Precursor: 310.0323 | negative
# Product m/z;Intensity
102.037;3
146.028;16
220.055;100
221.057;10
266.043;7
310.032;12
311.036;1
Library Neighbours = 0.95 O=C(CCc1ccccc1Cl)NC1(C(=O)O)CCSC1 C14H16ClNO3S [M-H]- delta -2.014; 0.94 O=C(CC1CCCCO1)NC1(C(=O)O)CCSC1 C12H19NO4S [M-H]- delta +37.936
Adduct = [M-H]-
Candidate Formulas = C12H13N3O3S2 (-0.8 ppm), C15H4F3N5 (-7.4 ppm), C11H10ClN5O4 (-8.2 ppm); 73 CHNOPSFCl formulas within 10 ppm
Formula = C12H13N3O3S2
Smiles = O=C(Cc1cn2ccsc2n1)NC1(C(=O)O)CCSC1
Instrument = Bruker timsTOF Pro 2
Collision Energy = 20 eV
Ccs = 176.1
